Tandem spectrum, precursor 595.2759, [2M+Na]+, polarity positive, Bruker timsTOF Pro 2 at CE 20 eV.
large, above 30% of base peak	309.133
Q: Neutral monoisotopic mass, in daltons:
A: 286.1430
Q: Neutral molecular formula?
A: C15H18N4O2
Q: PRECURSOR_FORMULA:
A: C30H36N8NaO4+
Q: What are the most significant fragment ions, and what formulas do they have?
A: 309.133 C15H18N4NaO2+
